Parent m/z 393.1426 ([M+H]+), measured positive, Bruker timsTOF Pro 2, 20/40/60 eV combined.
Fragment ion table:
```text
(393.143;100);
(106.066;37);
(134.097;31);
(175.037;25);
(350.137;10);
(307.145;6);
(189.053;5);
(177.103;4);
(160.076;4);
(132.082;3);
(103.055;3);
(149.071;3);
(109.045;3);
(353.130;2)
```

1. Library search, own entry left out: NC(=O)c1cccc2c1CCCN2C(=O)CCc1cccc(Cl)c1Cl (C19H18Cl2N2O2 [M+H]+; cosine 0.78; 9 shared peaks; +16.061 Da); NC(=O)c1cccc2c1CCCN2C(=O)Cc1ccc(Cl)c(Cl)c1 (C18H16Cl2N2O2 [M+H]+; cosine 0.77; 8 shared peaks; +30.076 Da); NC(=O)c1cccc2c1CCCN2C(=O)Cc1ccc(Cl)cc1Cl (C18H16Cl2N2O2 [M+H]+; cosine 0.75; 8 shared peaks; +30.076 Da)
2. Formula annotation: C20H19F3N2O3
3. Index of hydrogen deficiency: 11
4. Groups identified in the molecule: amide; benzene ring; trifluoromethyl
5. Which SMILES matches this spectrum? NC(=O)c1cccc2c1CCCN2C(=O)CCc1ccc(OC(F)(F)F)cc1
